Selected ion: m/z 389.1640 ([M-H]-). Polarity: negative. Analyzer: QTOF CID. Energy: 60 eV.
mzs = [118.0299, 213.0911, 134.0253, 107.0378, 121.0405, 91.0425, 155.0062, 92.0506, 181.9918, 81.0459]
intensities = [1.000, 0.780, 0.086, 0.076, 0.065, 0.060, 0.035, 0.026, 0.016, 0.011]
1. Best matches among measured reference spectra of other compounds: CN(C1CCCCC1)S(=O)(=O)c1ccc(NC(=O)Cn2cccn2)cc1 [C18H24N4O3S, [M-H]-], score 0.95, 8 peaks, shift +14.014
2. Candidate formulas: C22H22F4N2 (-1.6 ppm), C19H26N4O3S (-3.3 ppm), C19H26ClF3N2O (+6.9 ppm), C17H33Cl2FO4 (-7.0 ppm); 112 CHNOPSFCl formulas within 10 ppm
3. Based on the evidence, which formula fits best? C19H26N4O3S
4. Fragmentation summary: 121.0405 C6H5N2O-; 118.0299 C7H4NO-; 91.0425 C6H5N-
5. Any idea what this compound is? N-{4-[cyclohexyl(methyl)sulfamoyl]phenyl}-2-(4-methyl-1H-pyrazol-1-yl)acetamide
6. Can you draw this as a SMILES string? Cc1cnn(CC(=O)Nc2ccc(S(=O)(=O)N(C)C3CCCCC3)cc2)c1
